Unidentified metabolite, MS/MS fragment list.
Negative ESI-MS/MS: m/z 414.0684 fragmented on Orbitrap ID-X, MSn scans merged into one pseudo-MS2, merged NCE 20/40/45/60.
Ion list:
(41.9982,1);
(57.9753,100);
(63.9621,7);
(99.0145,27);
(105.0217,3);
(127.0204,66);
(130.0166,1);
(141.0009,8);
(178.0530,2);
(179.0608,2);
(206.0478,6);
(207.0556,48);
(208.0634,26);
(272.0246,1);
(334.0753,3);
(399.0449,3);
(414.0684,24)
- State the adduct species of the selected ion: [M-H]-
- Looking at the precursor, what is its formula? C18H16N5O3S2-
- Which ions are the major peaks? 141.0009 C6H5O2S-, 63.9621 O2S-
- Formula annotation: C18H17N5O3S2
- Calc. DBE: 13
- Which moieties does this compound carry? methoxy, aniline nitrogen, sulfonamide, benzene ring
- Propose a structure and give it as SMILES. CCc1nnc2sc(-c3ccc(OC)c(NS(=O)(=O)c4ccccc4)c3)nn12
